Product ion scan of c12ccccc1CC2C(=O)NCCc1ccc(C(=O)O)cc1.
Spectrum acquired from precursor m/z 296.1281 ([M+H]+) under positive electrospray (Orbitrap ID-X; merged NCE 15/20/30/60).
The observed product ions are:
77.0383 4 C6H5+
79.0539 46 C6H7+
93.0697 5 C7H9+
95.0489 22 C6H7O+
103.0540 89 C8H7+
105.0697 100 C8H9+
119.0490 4 C8H7O+
131.0490 36 C9H7O+
146.0600 33 C9H8NO+
149.0596 30 C9H9O2+
160.0756 55 C10H10NO+
161.0834 10 C10H11NO+
164.0706 26 C9H10NO2+
192.0655 11 C10H10NO3+
268.1332 92 C17H18NO2+
296.1282 58 C18H18NO3+
